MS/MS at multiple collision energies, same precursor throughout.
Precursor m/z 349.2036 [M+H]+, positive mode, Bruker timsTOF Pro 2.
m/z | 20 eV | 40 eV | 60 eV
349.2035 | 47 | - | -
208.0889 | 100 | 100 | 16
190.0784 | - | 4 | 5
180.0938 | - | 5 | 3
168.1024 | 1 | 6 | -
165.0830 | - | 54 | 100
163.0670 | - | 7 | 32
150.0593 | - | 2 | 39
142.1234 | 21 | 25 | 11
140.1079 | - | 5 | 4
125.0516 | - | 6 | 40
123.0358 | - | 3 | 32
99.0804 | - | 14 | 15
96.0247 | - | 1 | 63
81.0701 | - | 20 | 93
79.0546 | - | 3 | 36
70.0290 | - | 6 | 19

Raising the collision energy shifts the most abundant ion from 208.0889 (C10H11FN3O+) to 165.0830 (C9H10FN2+).
Determine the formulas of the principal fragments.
208.0889 C10H11FN3O+; 165.0830 C9H10FN2+; 163.0670 C9H8FN2+; 150.0593 C8H7FN2+; 142.1234 C8H16NO+; 125.0516 C6H6FN2+; 123.0358 C6H4FN2+; 99.0804 C6H11O+
What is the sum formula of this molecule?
C18H25FN4O2
Identify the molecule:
N-[1-(3-fluoropyridin-2-yl)pyrrolidin-3-yl]-6-oxa-9-azaspiro[4.5]decane-9-carboxamide
Predicted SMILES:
O=C(NC1CCN(c2ncccc2F)C1)N1CCOC2(CCCC2)C1
